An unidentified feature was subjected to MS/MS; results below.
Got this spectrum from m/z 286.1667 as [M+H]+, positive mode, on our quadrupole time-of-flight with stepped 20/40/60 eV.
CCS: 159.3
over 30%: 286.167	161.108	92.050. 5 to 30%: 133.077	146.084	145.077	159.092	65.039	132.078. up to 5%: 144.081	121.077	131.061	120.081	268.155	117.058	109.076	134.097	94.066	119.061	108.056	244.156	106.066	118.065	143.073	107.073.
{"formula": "C15H19N5O", "smiles": "c1ccc(N2CCC(n3ccc(NC(C)=O)n3)C2)nc1C"}
